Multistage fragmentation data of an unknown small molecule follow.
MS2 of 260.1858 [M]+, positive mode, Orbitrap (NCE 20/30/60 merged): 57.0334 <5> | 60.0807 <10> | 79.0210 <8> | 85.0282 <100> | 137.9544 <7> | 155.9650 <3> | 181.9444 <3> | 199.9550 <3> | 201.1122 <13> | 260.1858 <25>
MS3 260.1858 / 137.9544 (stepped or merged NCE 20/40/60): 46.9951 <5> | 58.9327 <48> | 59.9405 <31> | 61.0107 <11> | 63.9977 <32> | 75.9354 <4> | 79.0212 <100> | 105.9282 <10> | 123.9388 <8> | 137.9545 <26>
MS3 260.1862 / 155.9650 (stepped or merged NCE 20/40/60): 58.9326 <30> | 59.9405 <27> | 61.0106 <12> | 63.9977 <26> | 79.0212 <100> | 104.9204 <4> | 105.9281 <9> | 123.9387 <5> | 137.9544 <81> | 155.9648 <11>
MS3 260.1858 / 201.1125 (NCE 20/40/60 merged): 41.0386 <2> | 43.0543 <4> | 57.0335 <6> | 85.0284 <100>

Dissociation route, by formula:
C13H26NO4+, minus C3H9N gives C10H17O4+
1. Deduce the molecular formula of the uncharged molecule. C13H26NO4+
2. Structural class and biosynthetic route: Fatty acids / Fatty esters
3. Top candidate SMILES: CCCCCC(=O)OC(CC(=O)O)C[N+](C)(C)C
4. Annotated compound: (R)-3-CARBOXY-2-(HEXANOYLOXY)-N,N,N-TRIMETHYLPROPAN-1-AMINIUM
